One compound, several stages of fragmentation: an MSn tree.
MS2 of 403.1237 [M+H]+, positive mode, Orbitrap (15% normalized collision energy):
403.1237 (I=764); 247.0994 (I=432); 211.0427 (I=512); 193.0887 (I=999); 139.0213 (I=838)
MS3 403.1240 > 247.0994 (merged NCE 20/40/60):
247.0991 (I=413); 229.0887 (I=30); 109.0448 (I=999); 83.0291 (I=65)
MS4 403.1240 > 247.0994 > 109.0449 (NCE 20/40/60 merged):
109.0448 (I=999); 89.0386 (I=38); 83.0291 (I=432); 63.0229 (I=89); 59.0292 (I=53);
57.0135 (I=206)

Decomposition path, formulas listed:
C19H20FN4O3S+ -(C7H8O2S)-> C12H12FN4O+ -(C5H6N4O)-> C7H6F+
Formula: C19H19FN4O3S
Name: N-{1-[(3-fluorophenyl)methyl]-1H-1,2,4-triazol-3-yl}-3-(4-methylbenzenesulfonyl)propanamide
Smiles: Cc1ccc(S(=O)(=O)CCC(=O)Nc2ncn(Cc3cccc(F)c3)n2)cc1
